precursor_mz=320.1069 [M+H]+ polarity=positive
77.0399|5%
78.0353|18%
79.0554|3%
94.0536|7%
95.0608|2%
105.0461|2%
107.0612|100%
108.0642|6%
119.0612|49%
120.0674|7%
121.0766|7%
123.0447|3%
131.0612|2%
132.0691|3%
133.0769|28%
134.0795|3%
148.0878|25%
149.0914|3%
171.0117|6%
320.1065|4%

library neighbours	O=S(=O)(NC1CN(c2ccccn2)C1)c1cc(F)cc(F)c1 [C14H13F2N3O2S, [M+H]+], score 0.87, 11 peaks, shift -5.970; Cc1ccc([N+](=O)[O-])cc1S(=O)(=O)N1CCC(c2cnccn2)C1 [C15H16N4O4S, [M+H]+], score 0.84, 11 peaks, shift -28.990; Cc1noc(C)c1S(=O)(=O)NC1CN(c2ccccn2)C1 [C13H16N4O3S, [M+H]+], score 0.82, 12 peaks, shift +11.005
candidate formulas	C15H17N3O3S (+1.8 ppm), C17H15F2NO3 (-7.4 ppm), C12H19Cl2N5O (+9.3 ppm); 60 CHNOPSFCl formulas within 10 ppm
formula	C15H17N3O3S
fragments	148.0878 C8H10N3+; 133.0769 C8H9N2+; 119.0612 C7H7N2+; 107.0612 C6H7N2+; 78.0353 C5H4N+
smiles	COc1ccccc1S(=O)(=O)NC1CN(c2ccccn2)C1
name	2-methoxy-N-[1-(pyridin-2-yl)azetidin-3-yl]benzene-1-sulfonamide
instrument	Bruker timsTOF Pro 2
collision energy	40 eV
ccs	172.6
